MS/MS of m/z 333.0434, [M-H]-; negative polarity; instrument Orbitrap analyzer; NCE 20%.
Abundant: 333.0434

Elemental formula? C19H11ClN2O2.
